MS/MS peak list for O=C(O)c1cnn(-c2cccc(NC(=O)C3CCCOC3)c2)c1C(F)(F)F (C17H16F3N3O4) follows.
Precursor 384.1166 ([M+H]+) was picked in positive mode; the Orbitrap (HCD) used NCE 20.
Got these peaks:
- intense [over 30%]: 85.064 [C5H9O+], 113.059 [C6H9O2+], 254.053 [C11H7F3N3O+], 272.064 [C11H9F3N3O2+]
- moderate [5 to 30%]: 57.070 [C4H9+], 67.054 [C5H7+], 131.070
- faint [up to 5%]: 43.018 [C2H3O+]
